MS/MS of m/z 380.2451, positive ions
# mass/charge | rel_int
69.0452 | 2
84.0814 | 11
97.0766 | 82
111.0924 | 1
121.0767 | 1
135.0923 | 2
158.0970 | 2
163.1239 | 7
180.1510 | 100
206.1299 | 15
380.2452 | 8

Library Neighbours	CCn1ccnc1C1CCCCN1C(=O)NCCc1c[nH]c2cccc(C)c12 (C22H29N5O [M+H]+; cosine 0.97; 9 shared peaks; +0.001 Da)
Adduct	[M+H]+
Formula	C22H29N5O
Precursor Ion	C22H30N5O+
Groups	urea, benzene ring, indole, piperidine, imidazole
Smiles	CCn1ccnc1C1CCCCN1C(=O)NCCc1c[nH]c2cc(C)ccc12
Instrument	Bruker timsTOF Pro 2
Collision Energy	stepped 20/40/60 eV
Ccs	184.6
